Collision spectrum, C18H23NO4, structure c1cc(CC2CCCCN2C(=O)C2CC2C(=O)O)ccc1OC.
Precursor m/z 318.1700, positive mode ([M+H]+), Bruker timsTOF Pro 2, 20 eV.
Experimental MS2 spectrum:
# M/Z  intensity  ion
81.0702  94  C6H9+
98.0966  61  C6H12N+
112.0395  48  C5H6NO2+
113.0240  136  C5H5O3+
121.0653  924  C8H9O+
130.0498  20  C5H8NO3+
142.0503  199  C6H8NO3+
147.0810  48  C10H11O+
161.0968  55  C11H13O+
187.1123  133  C13H15O+
189.1283  199  C13H17O+
192.1027  63  C11H14NO2+
204.1383  22  C13H18NO+
206.1548  791  C13H20NO+
210.1133  398  C11H16NO3+
272.1649  300  C17H22NO2+
300.1601  837  C18H22NO3+
318.1705  999  C18H24NO4+
